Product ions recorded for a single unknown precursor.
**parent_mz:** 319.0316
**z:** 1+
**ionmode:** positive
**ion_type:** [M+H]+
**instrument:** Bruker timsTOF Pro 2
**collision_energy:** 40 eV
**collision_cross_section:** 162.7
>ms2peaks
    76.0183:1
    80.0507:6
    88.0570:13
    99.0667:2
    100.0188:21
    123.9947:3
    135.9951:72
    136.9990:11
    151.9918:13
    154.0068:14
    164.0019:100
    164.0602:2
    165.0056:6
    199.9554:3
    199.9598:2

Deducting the [M+H]+ adduct from the precursor gives 319.0316 - 1.0073 = 318.0243 Da.
Formula: C12H12ClFN2O3S, +0.6 ppm, RDBE 7 (one of 95 candidates at 10 ppm).
Fragment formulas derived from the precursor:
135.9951 C7H3ClN+, loss of C5H10FNO3S
88.0570 C4H7FN+, loss of C8H6ClNO3S
Pieces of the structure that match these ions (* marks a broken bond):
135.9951 *c1ccc(C#N)cc1Cl
88.0570 *C1CC(F)CN1*
Candidate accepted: N#Cc1ccc(S(=O)(=O)N2CC(F)CC2CO)c(Cl)c1, C12H12ClFN2O3S.
